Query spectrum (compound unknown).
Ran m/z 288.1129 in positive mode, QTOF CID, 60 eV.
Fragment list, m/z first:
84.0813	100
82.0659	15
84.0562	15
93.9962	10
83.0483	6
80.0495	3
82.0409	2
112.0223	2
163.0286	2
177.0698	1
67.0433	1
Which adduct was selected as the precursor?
[M+H]+
Ion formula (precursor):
C10H18N5O3S+
Any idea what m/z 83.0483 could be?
C5H7O+
Which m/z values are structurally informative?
84.0813 = tetrahydropyridinium (piperidine type)
Molecular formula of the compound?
C10H17N5O3S
Structure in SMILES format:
CNC(=O)C1CCCCN1S(=O)(=O)c1cnnn1C
